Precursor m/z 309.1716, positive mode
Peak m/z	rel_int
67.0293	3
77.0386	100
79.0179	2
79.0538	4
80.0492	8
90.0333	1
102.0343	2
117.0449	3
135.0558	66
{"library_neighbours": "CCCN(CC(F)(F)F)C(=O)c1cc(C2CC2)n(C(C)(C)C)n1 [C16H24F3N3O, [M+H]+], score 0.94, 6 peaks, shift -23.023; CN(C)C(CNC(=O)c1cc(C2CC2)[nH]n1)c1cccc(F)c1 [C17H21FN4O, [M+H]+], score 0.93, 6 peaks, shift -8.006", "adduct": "[M+H]+", "neutral_mass": "308.1637", "formula": "C18H20N4O", "diagnostic_ions": "77.0386 = phenyl", "rdbe": "11", "smiles": "C(C)(C)(C)n1nc(C(=O)Nc2ccccc2C#N)cc1C1CC1", "instrument": "Bruker timsTOF Pro 2", "collision_energy": "60 eV", "ccs": "179.0"}
